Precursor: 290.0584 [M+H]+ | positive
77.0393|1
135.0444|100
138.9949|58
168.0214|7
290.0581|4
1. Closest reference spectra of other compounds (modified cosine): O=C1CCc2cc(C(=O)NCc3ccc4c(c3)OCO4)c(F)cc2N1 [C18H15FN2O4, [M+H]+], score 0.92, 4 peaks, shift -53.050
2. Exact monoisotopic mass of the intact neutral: 289.0506
3. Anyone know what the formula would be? C15H12ClNO3
4. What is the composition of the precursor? C15H13ClNO3+
5. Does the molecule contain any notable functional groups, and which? amide; benzene ring; aryl chloride
6. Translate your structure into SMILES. O=C(NCc1cccc2c1OCO2)c1ccccc1Cl
7. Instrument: Bruker timsTOF Pro 2
8. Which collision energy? 20 eV
